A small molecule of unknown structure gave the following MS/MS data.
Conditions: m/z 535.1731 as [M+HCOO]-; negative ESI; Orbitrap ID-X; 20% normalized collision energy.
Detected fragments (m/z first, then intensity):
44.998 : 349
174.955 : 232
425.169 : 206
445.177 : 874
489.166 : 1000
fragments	489.166 C23H21F4N6O2-, 445.177 C22H21F4N6-, 44.998 CHO2-
formula	C23H22F4N6O2
rdbe	14
smiles	Cc1cc(C(C)Nc2nccc(N3C(=O)OCC3C(C)F)n2)ncc1-c1ccnc(C(F)(F)F)c1
